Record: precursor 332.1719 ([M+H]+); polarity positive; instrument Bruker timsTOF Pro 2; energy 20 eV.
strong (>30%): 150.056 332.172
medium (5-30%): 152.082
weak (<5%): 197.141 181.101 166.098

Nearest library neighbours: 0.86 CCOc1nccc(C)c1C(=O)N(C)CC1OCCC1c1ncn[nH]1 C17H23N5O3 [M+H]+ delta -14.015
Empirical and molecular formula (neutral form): C16H21N5O3
Structure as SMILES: COc1nc(C)ccc1C(=O)N(C)CC1OCCC1c1ncn[nH]1
